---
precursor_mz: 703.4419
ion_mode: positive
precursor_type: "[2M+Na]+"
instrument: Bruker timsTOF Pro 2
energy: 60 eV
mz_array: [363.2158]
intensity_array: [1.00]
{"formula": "C20H28N4O", "fragments": "363.2158 C20H28N4NaO+", "rdbe": "9"}
